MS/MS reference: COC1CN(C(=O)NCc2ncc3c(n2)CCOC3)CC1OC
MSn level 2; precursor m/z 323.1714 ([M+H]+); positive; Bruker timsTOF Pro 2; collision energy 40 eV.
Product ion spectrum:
ProductMz: 68.050; 100.040; 100.076; 119.061; 122.061; 132.103; 162.067; 192.077
relative abundance: 2.9; 23.2; 11.4; 8.0; 83.0; 18.3; 63.3; 100.0
